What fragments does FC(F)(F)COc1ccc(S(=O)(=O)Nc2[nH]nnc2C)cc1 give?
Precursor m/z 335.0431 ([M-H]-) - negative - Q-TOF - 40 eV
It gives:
{mass_to_charge: 68.995, int: 3 / mass_to_charge: 92.026, int: 34 / mass_to_charge: 108.021, int: 8 / mass_to_charge: 118.029, int: 17 / mass_to_charge: 155.032, int: 7 / mass_to_charge: 155.988, int: 9 / mass_to_charge: 175.038, int: 100 / mass_to_charge: 196.008, int: 3 / mass_to_charge: 239.000, int: 41}
CCS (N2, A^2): 181.3
